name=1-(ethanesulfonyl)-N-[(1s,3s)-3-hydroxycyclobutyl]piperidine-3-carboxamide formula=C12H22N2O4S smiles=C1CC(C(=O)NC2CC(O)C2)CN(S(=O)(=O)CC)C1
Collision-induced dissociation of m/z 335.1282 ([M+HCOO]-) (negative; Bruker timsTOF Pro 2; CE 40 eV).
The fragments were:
93.0008; 153 <C2H5O2S-> | 98.0602; 206 <C5H8NO-> | 108.0120; 49 <C2H6NO2S-> | 110.0591; 22 <C6H8NO-> | 127.0870; 999 <C6H11N2O-> | 176.0755; 211 <C7H14NO2S-> | 189.0714; 38 | 191.0484; 33 <C6H11N2O3S-> | 219.0811; 306 <C8H15N2O3S->
Ion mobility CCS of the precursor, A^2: 175.0
